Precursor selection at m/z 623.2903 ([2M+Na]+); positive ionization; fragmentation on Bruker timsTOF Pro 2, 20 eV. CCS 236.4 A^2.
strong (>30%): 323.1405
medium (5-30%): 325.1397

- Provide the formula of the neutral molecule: C14H24N2O3S
- Parent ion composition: C28H48N4NaO6S2+
- Rings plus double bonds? 4
